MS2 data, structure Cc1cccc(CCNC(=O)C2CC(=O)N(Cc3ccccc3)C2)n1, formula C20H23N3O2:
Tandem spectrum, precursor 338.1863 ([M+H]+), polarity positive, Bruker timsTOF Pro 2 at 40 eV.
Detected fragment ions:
Peak: 120.081 / 100
Peak: 91.055 / 80
Peak: 219.114 / 5
CCS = 178.2
